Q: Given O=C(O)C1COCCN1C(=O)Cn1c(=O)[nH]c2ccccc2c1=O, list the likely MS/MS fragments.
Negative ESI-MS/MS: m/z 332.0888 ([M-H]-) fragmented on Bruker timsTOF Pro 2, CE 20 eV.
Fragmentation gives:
mz,intensity
201.031,999
130.051,99
157.041,92
288.099,33
